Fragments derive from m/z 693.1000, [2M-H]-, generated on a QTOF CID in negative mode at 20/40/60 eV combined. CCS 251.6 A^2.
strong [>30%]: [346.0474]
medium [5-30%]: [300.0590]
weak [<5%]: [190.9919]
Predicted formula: C16H11F2N3O2S
Which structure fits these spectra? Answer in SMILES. c1(=O)[nH]c(SC)c(C#N)cc1C(=O)N1CCc2c(F)cc(F)cc21
